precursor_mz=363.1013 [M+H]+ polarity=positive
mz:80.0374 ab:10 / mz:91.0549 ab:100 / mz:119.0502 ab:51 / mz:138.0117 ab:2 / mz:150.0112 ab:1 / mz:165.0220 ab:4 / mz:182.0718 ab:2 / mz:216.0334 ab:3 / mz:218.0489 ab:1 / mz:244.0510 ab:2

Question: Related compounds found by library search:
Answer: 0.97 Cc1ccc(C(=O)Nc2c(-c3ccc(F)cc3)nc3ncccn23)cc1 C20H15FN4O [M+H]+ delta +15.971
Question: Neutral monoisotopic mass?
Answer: 362.0934
Question: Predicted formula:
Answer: C20H15ClN4O
Question: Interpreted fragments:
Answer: 119.0502 C8H7O+, 91.0549 C7H7+
Question: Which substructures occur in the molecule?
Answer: amide, benzene ring, imidazole, pyrimidine, aryl chloride
Question: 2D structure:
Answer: Cc1ccc(C(=O)Nc2c(-c3ccc(Cl)cc3)nc3ncccn23)cc1
Question: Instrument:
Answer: Bruker timsTOF Pro 2
Question: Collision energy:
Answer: 60 eV
Question: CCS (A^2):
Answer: 189.4
